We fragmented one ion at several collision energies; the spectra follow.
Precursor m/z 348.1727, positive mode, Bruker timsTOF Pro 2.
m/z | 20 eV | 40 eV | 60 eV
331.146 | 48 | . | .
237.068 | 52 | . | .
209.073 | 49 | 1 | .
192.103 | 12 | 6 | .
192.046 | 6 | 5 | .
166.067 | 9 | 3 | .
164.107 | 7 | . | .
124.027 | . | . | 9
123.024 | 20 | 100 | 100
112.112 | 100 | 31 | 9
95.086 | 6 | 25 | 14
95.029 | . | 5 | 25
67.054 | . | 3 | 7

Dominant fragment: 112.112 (C7H14N+) at low energy, 123.024 (C7H4FO+) at high energy.
Q: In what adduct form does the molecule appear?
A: [M+H]+
Q: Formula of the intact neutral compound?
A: C18H22FN3O3
Q: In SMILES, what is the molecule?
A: NC(=O)CC(NC(=O)c1ccccc1F)C(=O)N1CCCC2(CC2)C1
Q: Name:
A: 4-{5-azaspiro[2.5]octan-5-yl}-3-[(2-fluorophenyl)formamido]-4-oxobutanamide
